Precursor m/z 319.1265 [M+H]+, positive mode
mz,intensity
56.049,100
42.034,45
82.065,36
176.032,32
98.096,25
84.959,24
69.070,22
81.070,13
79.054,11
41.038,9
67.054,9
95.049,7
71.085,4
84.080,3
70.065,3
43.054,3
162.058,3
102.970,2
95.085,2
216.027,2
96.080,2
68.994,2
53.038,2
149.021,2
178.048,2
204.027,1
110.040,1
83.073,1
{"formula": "C14H17F3N2O3", "precursor_ion": "C14H18F3N2O3+", "smiles": "CC1(O)CCN(C(=O)Nc2ccc(OC(F)(F)F)cc2)CC1", "instrument": "Orbitrap ID-X", "collision_energy": "60% (normalized)"}
